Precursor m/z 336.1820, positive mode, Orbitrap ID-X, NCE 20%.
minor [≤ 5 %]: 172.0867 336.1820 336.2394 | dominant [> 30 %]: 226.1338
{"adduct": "[M+H]+", "neutral_mass": "335.1746", "candidate_formulas": "C19H21N5O (+0.3 ppm), C15H26FNO6 (+0.9 ppm), C13H26ClF4N3 (-1.2 ppm), C16H30FNOS2 (-1.7 ppm), C14H21F4N5 (+4.2 ppm); 14 CHNOPSFCl formulas within 5 ppm", "formula": "C19H21N5O", "precursor_ion": "C19H22N5O+", "groups": "benzene ring, piperidine, pyrimidine", "smiles": "Cc1cnc(OCC2CCCN(c3cnc4ccccc4n3)C2)nc1"}
